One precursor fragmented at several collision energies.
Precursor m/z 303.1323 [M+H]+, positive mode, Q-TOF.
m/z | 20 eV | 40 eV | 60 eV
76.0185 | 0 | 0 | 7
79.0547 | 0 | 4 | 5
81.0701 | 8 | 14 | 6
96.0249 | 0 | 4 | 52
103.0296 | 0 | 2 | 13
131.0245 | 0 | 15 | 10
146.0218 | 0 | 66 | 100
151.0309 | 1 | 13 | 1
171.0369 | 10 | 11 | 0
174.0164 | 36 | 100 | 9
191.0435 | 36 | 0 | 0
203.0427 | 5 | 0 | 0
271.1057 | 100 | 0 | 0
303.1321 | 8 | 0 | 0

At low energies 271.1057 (C13H14F3N2O+) dominates the spectrum; 146.0218 (C6H3F3N+) does so at high energies.
Assign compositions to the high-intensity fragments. 271.1057 C13H14F3N2O+; 191.0435 C7H6F3N2O+; 174.0164 C7H3F3NO+; 171.0369 C7H5F2N2O+; 146.0218 C6H3F3N+; 131.0245 C7H3N2O+; 103.0296 C6H3N2+; 81.0701 C6H9+. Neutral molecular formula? C14H17F3N2O2. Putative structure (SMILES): COC1CCCC(NC(=O)c2cccnc2C(F)(F)F)C1.
